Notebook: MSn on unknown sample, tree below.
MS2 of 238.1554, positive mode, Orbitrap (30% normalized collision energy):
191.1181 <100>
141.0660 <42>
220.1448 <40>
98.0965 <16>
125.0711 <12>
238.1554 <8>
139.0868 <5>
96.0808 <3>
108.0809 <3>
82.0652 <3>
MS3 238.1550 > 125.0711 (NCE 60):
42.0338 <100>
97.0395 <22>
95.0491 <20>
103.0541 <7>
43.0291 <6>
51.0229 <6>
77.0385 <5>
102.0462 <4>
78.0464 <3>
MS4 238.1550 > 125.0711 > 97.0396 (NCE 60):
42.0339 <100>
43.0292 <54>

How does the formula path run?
C12H20N3O2+ -(C6H11NO)-> C6H9N2O+ -(C2H4)-> C4H5N2O+
adduct: [M+H]+
formula: C12H19N3O2
smiles: CCn1cc2c(n1)C(O)CC1(CCNCC1)O2
